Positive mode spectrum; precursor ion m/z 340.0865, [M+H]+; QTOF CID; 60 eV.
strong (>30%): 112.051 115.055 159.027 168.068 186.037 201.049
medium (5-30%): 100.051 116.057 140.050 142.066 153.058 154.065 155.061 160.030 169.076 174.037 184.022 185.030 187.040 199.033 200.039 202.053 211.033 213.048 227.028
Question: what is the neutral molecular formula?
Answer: C16H13N5O2S
Question: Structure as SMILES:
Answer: Cn1cnn(CC(=O)Nc2nc3c(ccc4ccccc43)s2)c1=O
